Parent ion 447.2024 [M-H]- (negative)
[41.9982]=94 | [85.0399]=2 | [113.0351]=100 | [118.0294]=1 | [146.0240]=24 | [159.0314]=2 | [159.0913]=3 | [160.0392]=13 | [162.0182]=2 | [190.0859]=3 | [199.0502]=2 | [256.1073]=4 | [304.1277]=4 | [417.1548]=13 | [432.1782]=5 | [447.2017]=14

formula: C25H28N4O4
rdbe: 14
class: Organic acids and derivatives > Carboxylic acids and derivatives
smiles: O(C)c1ccc(OC)c2c1cc(C(=O)NC(C)C(=O)NCCc1c[nH]c3ccccc13)n2C
instrument: Orbitrap ID-X, MSn scans merged into one pseudo-MS2
collision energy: NCE 20/30/40/60 merged
